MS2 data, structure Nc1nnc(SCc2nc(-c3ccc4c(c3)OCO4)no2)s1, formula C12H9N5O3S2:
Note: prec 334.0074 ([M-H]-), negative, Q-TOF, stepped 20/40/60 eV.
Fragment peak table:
66.011,0.05 | 72.988,0.17 | 97.982,0.09 | 99.997,0.13 | 130.962,1.00 | 334.007,0.13
